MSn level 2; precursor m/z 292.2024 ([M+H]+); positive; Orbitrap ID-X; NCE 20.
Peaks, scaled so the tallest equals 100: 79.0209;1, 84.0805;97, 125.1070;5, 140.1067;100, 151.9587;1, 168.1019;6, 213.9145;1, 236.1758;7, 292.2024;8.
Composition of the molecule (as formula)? C16H25N3O2. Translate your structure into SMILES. C1CCCC(c2noc(C3CCCCN3C(=O)CC)n2)C1.
